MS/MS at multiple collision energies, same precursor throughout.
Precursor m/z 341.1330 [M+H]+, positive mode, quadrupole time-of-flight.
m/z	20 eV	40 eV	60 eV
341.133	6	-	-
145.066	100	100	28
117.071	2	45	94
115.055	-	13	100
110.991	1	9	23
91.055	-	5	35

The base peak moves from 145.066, C10H9O+, at the lowest energy to 115.055, C9H7+, at the highest.
Question: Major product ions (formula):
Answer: 145.066 C10H9O+, 117.071 C9H9+, 115.055 C9H7+, 110.991 C5H3OS+, 91.055 C7H7+
Question: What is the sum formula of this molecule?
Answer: C19H20N2O2S
Question: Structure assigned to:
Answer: 1-(2,3-dihydro-1H-indene-4-carbonyl)-4-(thiophene-2-carbonyl)piperazine
Question: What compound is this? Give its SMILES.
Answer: O=C(c1cccs1)N1CCN(C(=O)c2cccc3c2CCC3)CC1
